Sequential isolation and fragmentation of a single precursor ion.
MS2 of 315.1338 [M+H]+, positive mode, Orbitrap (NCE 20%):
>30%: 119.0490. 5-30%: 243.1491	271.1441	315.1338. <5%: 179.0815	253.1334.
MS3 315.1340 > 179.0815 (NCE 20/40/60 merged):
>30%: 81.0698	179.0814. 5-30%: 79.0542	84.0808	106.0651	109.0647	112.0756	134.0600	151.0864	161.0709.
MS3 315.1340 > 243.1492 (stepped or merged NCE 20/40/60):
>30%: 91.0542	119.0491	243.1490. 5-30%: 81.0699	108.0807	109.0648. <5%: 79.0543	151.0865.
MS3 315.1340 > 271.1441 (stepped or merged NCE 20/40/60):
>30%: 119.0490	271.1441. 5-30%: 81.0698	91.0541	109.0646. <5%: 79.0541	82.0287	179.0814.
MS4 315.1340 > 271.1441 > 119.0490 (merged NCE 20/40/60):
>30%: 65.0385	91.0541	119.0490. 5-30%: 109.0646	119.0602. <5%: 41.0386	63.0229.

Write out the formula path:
C17H19N2O4+ -(C8H8O2)-> C9H11N2O2+
C17H19N2O4+ -(C2O3)-> C15H19N2O+
C17H19N2O4+ -(CO2)-> C16H19N2O2+ -(C8H12N2O)-> C8H7O+
- Formula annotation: C17H18N2O4
- Write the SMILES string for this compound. c1cc(C)ccc1C(=O)N1CCC(c2ocnc2C(=O)O)CC1
